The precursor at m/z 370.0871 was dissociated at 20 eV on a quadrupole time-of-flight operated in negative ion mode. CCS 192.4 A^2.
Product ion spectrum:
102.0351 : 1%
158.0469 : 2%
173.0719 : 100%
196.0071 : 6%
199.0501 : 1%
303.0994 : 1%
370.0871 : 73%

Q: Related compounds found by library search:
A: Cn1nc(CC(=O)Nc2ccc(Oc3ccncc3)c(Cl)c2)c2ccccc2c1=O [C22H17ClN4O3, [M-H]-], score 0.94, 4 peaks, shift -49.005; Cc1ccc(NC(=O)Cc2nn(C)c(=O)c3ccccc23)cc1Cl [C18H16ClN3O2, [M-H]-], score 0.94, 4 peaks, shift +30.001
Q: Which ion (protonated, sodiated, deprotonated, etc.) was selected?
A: [M-H]-
Q: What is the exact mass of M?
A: 371.0940
Q: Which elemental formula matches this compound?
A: C18H17N3O4S
Q: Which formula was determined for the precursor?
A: C18H16N3O4S-
Q: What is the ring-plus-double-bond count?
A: 12
Q: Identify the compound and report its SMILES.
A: Cn1nc(CC(=O)Nc2ccc(S(C)(=O)=O)cc2)c2ccccc2c1=O
